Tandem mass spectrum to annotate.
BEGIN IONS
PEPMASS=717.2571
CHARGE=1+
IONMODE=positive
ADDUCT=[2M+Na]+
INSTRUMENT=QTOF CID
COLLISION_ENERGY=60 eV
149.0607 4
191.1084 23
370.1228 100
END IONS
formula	C19H19F2NO3
smiles	CC(C)C(NC(=O)c1ccc(F)cc1F)c1ccc2c(c1)OCCO2
